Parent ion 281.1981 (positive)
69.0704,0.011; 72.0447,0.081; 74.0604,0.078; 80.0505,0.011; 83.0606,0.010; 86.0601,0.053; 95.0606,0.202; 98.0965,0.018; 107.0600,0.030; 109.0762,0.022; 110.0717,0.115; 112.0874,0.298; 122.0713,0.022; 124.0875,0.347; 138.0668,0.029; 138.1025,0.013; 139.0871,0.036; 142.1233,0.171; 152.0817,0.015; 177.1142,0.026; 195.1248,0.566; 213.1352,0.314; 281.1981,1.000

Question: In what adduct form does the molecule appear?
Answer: [M+H]+
Question: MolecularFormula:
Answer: C14H24N4O2
Question: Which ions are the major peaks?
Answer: 213.1352 C9H17N4O2+; 195.1248 C9H15N4O+; 124.0875 C6H10N3+
Question: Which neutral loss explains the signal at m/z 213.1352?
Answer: C5H8
Question: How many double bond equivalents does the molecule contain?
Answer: 5
Question: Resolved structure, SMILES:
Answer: CCC1(C)COCCN1CC(=O)Nc1c(C)n[nH]c1C
Question: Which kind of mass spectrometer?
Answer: Bruker timsTOF Pro 2
Question: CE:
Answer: 20/40/60 eV combined
Question: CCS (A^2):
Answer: 166.8
